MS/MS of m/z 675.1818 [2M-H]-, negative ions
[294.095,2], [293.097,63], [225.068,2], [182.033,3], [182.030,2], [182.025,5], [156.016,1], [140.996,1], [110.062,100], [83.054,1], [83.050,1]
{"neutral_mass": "338.0936", "formula": "C15H18N2O5S", "groups": "carboxylic acid; amide; sulfonamide; benzene ring; piperazine", "smiles": "O=C(O)C1(C(=O)N2CCN(S(=O)(=O)c3ccccc3)CC2)CC1", "instrument": "Bruker timsTOF Pro 2", "collision_energy": "60 eV", "ccs": "235.7"}
